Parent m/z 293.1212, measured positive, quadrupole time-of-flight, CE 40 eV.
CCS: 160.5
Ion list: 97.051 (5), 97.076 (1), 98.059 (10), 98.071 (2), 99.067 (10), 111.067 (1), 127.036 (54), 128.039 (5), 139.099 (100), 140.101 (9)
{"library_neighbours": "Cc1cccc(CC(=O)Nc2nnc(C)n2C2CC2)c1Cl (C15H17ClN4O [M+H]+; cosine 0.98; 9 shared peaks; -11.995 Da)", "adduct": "[M+H]+", "candidate_formulas": "C6H16ClF3N8 (+0.2 ppm), C14H14F2N4O (+1.2 ppm), C13H24O3S2 (-9.5 ppm); 31 CHNOPSFCl formulas within 10 ppm", "formula": "C14H14F2N4O", "precursor_ion": "C14H15F2N4O+", "fragments": "127.036 C7H5F2+; 99.067 C3H7N4+; 97.051 C3H5N4+", "groups": "amide, benzene ring, aryl fluoride", "name": "N-(4-cyclopropyl-5-methyl-4H-1,2,4-triazol-3-yl)-2-(2,4-difluorophenyl)acetamide", "smiles": "O=C(Cc1ccc(F)cc1F)Nc1nnc(C)n1C1CC1"}
